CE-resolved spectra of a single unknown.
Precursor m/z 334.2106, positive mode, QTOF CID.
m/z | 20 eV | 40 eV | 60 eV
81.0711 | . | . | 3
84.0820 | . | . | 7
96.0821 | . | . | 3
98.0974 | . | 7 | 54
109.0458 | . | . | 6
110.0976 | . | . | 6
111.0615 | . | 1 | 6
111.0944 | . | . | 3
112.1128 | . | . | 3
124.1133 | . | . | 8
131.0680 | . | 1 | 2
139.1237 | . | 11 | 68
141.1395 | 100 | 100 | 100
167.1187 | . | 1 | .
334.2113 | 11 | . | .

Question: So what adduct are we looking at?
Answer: [M+H]+
Question: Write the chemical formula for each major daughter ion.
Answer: 141.1395 C8H17N2+, 139.1237 C8H15N2+, 98.0974 C6H12N+
Question: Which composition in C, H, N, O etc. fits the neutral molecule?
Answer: C16H26F3N3O
Question: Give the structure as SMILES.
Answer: O=C(NC(C1CCCC1)C(F)(F)F)N1CCN2CCCCC2C1
Question: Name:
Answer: N-(1-cyclopentyl-2,2,2-trifluoroethyl)-octahydro-1H-pyrido[1,2-a]pyrazine-2-carboxamide
